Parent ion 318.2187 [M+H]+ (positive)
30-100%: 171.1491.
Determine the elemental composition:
C18H27N3O2
Q: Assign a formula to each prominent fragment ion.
171.1491 C9H19N2O+
Which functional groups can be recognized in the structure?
tertiary amine; urea; benzene ring
Putative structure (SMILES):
Cc1ccc(NC(=O)N2CCCN(C3CCOC3)CC2)cc1C
Instrument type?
Orbitrap ID-X
Which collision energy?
NCE 20%
